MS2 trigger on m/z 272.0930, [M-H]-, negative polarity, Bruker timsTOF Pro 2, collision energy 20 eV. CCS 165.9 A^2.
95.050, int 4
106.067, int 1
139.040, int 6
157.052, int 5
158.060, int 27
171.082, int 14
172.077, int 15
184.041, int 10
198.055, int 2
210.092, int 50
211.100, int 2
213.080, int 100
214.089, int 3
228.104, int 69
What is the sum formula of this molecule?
C15H15NO4
Give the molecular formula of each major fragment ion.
228.104 C14H14NO2-; 213.080 C13H11NO2-; 210.092 C14H12NO-
Which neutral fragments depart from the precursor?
CO2 (carbon dioxide) to 228.104
DBE:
9
Report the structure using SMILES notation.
CCc1ccc(C(=O)N(C)c2ccccc2C(=O)O)o1
